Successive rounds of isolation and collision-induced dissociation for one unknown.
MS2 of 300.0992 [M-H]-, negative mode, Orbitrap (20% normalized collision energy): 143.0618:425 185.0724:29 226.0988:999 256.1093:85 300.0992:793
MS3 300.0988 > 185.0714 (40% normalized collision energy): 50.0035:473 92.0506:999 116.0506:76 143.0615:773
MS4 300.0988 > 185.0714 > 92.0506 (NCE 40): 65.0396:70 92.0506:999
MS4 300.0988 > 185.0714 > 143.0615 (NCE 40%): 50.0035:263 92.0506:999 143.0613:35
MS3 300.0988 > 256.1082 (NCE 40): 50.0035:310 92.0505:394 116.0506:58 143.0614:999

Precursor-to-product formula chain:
C15H14N3O4- -(CO2)-> C14H14N3O2-
Deduce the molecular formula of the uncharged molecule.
C15H15N3O4
What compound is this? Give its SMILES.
O=C(O)C1(NC(=O)c2ccn(-c3ccccc3)n2)CCOC1
